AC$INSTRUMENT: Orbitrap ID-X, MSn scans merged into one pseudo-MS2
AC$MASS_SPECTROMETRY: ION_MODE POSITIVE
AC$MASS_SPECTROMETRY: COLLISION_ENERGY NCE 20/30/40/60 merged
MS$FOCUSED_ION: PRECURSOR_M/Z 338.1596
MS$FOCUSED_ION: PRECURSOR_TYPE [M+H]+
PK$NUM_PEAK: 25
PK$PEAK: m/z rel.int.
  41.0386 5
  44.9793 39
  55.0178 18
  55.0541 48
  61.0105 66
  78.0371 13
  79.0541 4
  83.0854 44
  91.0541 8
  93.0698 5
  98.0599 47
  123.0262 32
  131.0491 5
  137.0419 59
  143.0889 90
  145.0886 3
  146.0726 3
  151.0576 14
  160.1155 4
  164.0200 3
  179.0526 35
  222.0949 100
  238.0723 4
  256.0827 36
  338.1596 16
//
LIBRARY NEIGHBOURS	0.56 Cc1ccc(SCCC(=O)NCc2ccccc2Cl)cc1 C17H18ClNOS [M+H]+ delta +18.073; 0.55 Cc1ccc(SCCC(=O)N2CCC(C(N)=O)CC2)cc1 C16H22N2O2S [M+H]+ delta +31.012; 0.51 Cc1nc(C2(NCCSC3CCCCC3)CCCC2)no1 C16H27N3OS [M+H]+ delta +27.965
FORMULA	C18H27NOS2
FRAGMENTS	222.0949 C12H16NOS+; 143.0889 C8H15S+; 61.0105 C2H5S+
SMILES	Cc1ccc(SCCC(=O)NCCSC2CCCCC2)cc1
